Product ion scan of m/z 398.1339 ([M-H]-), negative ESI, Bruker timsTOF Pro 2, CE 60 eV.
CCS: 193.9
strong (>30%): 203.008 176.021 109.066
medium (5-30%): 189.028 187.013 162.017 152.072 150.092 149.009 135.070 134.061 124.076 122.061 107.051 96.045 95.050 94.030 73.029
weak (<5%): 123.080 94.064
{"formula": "C18H20F3N3O4", "smiles": "FC(F)(F)c1cc(OC)c(NC(=O)N2CCOCC2c2ccc(CC)o2)cn1"}
